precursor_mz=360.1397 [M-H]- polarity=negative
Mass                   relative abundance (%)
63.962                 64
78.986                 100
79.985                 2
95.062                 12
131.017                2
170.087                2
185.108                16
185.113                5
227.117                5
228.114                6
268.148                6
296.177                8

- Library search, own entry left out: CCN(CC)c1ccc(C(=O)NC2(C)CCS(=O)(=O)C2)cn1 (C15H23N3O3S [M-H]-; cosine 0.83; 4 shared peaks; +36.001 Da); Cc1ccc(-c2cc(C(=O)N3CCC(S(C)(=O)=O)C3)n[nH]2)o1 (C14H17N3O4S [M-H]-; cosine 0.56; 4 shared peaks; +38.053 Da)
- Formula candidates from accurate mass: C18H23N3O3S (+2.7 ppm), C9H28N7O2PS2 (-3.8 ppm), C14H29ClFNO4S (-5.6 ppm); 77 CHNOPSFCl formulas within 10 ppm
- What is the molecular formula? C18H23N3O3S
- Which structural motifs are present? amide; sulfone; benzene ring; pyrazole
- Give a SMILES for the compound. Cc1cc(C)n(Cc2ccc(C(=O)NC3(C)CCS(=O)(=O)C3)cc2)n1
- MS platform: Bruker timsTOF Pro 2
- Which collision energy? 40 eV
- CCS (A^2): 196.3
